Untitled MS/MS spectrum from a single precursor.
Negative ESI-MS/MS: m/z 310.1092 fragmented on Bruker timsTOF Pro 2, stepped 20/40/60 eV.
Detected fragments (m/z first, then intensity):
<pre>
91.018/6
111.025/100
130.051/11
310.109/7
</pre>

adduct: [M-H]-
formula: C15H18FNO5
smiles: c1ccc(OCCCC(=O)N2CCOCC2C(=O)O)cc1F
name: 4-[4-(3-fluorophenoxy)butanoyl]morpholine-3-carboxylic acid
